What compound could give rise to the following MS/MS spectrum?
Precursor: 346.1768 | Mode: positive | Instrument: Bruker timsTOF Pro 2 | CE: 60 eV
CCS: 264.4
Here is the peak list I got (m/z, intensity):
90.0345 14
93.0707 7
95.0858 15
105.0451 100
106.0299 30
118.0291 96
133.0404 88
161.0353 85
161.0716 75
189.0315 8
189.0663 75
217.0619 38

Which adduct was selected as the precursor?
[M+H]+
Neutral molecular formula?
C18H23N3O4
SMILES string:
CCn1c(=O)[nH]c2cc(C(=O)NCC3CCC(C)(C)O3)ccc2c1=O
